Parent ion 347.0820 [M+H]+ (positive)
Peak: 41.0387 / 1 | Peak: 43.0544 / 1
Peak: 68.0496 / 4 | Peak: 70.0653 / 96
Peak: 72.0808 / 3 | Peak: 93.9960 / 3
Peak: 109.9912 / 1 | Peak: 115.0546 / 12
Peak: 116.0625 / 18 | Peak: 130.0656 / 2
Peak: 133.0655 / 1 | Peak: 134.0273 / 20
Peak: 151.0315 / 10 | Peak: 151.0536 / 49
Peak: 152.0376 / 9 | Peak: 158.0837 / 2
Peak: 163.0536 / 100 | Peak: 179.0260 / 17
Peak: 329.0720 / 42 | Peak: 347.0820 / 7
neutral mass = 346.0754
candidate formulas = C10H9F3N8O3 (-0.7 ppm), C15H11F5N2O2 (+1.9 ppm), C14H19ClN2O4S (-2.0 ppm), C16H20Cl2O4 (+2.5 ppm), C13H16FN2O6P (+5.0 ppm); 58 CHNOPSFCl formulas within 5 ppm
formula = C14H19ClN2O4S
fragments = 163.0536 C5H11N2O2S+, 151.0536 C4H11N2O2S+, 70.0653 C4H8N+
diagnostic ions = 70.0653 = pyrrolinium (proline/pyrrolidine immonium)
smiles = O=C(O)C(CNS(=O)(=O)N1CCCC1)Cc1ccc(Cl)cc1
name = 2-[(4-chlorophenyl)methyl]-3-[(pyrrolidine-1-sulfonyl)amino]propanoic acid
instrument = Orbitrap ID-X
collision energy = stepped or merged NCE 15/20/60
